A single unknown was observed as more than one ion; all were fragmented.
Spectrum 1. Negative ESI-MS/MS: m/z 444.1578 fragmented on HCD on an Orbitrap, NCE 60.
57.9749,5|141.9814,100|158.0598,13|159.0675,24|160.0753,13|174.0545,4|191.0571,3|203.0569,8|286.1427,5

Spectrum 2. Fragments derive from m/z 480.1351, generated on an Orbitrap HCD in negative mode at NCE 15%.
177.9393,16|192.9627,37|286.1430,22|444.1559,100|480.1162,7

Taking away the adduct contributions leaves 445.1651 from 444.1578 as [M-H]-; 445.1657 from 480.1351 as [M+Cl]-.
Q: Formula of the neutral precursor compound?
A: C24H28ClNO5
Q: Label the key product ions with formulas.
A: from the [M-H]- precursor, 203.0569 C11H9NO3-; 174.0545 C10H8NO2-; 160.0753 C10H10NO-; 158.0598 C10H8NO-; 141.9814 C6H3ClO2-
Q: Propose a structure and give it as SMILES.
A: COc1cc(C2C(C(=O)OC3CCCCC3)=C(C)NC3=C2C(=O)CCC3)cc(Cl)c1O
